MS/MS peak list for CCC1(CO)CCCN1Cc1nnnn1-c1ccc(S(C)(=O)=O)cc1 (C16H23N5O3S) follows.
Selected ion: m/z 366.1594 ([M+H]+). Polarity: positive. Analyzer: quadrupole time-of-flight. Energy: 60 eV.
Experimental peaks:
70.0667 [12]
71.0503 [8]
79.0555 [5]
81.0709 [6]
84.0820 [8]
91.0551 [6]
93.0707 [11]
95.0866 [35]
96.0826 [6]
111.0817 [19]
113.0972 [15]
114.0923 [9]
124.1130 [68]
130.0536 [6]
131.0608 [9]
142.1235 [100]
